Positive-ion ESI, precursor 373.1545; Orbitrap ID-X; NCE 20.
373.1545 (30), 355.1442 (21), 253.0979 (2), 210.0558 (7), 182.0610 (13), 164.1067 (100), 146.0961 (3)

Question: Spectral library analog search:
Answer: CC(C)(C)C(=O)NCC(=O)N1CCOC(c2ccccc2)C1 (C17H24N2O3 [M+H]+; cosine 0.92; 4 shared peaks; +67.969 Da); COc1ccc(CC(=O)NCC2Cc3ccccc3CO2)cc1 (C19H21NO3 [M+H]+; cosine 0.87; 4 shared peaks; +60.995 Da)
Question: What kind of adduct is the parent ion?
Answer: [M+H]+
Question: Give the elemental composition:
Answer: C20H21FN2O4
Question: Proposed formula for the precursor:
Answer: C20H22FN2O4+
Question: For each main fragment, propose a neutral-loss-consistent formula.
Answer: 355.1442 C20H20FN2O3+, 210.0558 C10H9FNO3+, 182.0610 C9H9FNO2+, 164.1067 C10H14NO+, 146.0961 C10H12N+
Question: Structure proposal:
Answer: O=C(COc1ccc(F)cc1)NCC(=O)N1CCOC(c2ccccc2)C1
